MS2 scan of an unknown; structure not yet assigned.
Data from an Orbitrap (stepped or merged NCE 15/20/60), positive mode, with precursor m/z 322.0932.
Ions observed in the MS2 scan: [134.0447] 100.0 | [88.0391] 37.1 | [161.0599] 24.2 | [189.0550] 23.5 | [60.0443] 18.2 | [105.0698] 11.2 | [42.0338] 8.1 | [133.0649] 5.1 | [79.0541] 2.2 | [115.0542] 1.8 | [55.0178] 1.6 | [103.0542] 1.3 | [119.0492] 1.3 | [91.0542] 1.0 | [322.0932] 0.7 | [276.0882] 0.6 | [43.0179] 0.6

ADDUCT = [M+H]+
NEUTRAL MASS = 321.0849
PRECURSOR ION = C15H16NO7+
FRAGMENTS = 189.0550 C11H9O3+, 161.0599 C10H9O2+, 134.0447 C4H8NO4+, 133.0649 C9H9O+, 88.0391 C3H6NO2+, 60.0443 C2H6NO+, 42.0338 C2H4N+
FORMULA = C15H15NO7
RDBE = 9
CLASS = Coumarins and derivatives / Hydroxycoumarins
GROUPS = carboxylic acid, phenol, tertiary amine, benzene ring
NAME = Calcein Blue
SMILES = Cc1cc(=O)oc2c(CN(CC(=O)O)CC(=O)O)c(O)ccc12
